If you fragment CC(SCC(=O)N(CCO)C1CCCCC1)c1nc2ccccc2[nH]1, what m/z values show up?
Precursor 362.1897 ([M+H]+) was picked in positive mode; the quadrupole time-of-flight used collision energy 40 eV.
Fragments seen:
mass/charge: 219.059, 198.095, 191.064, 179.045, 177.049, 146.084, 145.077, 144.139, 143.061, 126.128, 119.061, 116.017, 104.071, 92.049
Height: 10, 4, 2, 5, 100, 53, 68, 8, 5, 3, 3, 3, 2, 2
annotation: C11H11N2OS+, C10H16NOS+, C10H11N2S+, -, C9H9N2S+, C9H10N2+, C9H9N2+, C8H18NO+, C9H7N2+, C8H16N+, C7H7N2+, C4H6NOS+, C4H10NO2+, -
Collision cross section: 190.0
